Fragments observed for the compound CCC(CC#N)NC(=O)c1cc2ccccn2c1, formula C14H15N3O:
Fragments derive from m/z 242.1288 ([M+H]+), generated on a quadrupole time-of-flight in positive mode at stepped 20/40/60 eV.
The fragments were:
118.066	100
117.058	29
144.045	26
116.050	17
242.129	16
91.055	12
89.039	8
82.066	5
CCS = 160.3
